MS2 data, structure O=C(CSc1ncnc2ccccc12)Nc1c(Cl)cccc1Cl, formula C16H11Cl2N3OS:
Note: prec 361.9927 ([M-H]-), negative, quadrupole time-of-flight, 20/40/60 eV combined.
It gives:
strong (>30%): 161.0180 [C8H5N2S-] 288.0105
medium (5-30%): 176.9338
weak (<5%): 143.0612 145.0416 175.0331 [C9H7N2S-] 361.9925 [C16H10Cl2N3OS-]
Collision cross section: 183.9
